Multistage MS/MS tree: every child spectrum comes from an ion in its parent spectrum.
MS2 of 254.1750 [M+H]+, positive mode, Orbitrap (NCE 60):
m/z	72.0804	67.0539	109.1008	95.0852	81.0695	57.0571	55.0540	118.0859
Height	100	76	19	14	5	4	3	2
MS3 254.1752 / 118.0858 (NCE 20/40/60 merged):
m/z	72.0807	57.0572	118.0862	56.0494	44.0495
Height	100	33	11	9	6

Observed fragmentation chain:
C14H24NO3+, minus C9H12O gives C5H12NO2+
1. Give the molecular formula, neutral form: C14H23NO3
2. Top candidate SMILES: CCC(C(=O)O)N(C)C(=O)CC1CC2CCC1C2
